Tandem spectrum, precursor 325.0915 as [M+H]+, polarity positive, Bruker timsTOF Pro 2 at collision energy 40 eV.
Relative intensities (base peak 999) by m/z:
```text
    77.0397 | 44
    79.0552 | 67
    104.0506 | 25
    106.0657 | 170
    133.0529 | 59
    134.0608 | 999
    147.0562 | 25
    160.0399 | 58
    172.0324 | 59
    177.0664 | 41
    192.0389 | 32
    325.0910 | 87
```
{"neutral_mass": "324.0834", "precursor_ion": "C14H12F3N4O2+", "fragments": "192.0389 C6H5F3N3O+, 177.0664 C9H9N2O2+, 160.0399 C9H6NO2+, 106.0657 C7H8N+", "formula": "C14H11F3N4O2", "rdbe": "10", "groups": "amide, pyridine, furan, pyrazole, trifluoromethyl", "smiles": "Cc1ccc2oc(C(=O)Nc3[nH]nc(C(F)(F)F)c3C)cc2n1"}
